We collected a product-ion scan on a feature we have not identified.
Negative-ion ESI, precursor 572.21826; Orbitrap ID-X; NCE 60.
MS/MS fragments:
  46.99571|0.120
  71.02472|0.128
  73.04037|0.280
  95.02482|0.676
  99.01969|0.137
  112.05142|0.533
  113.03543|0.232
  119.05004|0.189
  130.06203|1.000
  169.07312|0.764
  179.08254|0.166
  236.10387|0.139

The [M-H]- assignment implies a neutral mass of 572.21826 + 1.0073 = 573.2255 Da.
Q: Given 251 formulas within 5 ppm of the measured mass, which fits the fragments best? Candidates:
C25H37F2N5O4S2 +0.1 ppm, 100%
C27H35N5O7S -0.3 ppm, 100%
C23H31F4N9O2S -0.4 ppm, 100%
C19H39N7O9S2 +0.8 ppm, 100%
Coverage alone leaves C27H35N5O7S and C19H39N7O9S2 tied. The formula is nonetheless C27H35N5O7S (-0.3 ppm, RDBE 13).
Explained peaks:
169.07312 C6H9N4O2-, loss of C21H25NO5S
130.06203 C4H8N3O2-, loss of C23H26N2O5S
112.05142 C4H6N3O-, loss of C23H28N2O6S
95.02482 C4H3N2O-, loss of C23H31N3O6S
73.04037 C2H5N2O-, loss of C25H29N3O6S
Everything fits MET-enkephalin, C27H35N5O7S, SMILES CSCCC(NC(=O)C(Cc1ccccc1)NC(=O)CNC(=O)CNC(=O)C(N)Cc1ccc(O)cc1)C(=O)O.
